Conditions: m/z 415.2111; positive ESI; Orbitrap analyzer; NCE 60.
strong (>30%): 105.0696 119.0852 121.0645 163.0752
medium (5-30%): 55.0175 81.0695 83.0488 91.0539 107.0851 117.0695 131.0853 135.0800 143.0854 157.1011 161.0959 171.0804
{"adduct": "[M+H]+", "neutral_mass": "414.2042", "candidate_formulas": "C24H30O6 (-1.0 ppm), C15H32FN4O6P (-1.3 ppm), C20H27ClN8 (-2.2 ppm); 51 CHNOPSFCl formulas within 5 ppm", "formula": "C24H30O6", "class": "Steroids and steroid derivatives / Steroid lactones", "smiles": "COC(=O)C1CC2=CC(=O)CCC2(C)C23OC2CC2(C)C(CCC24CCC(=O)O4)C13", "name": "Eplerenone"}
